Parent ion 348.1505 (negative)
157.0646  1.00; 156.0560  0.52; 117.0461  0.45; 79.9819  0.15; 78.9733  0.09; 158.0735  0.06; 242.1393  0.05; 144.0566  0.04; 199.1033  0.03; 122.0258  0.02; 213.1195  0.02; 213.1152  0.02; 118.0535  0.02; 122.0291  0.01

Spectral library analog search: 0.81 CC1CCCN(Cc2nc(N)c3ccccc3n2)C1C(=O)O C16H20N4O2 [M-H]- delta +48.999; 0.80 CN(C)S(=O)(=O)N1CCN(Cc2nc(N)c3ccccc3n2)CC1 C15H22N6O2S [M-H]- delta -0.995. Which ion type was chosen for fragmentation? [M-H]-. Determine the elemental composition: C16H23N5O2S. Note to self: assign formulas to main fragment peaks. 158.0735 C9H8N3-, 79.9819 H2NO2S-, 78.9733 HNO2S-. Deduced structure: c1cccc2c(N)nc(CN3CCN(S(=O)(=O)CCC)CC3)nc12. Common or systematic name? 2-{[4-(propane-1-sulfonyl)piperazin-1-yl]methyl}quinazolin-4-amine. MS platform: Bruker timsTOF Pro 2. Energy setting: 60 eV. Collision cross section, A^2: 174.9.
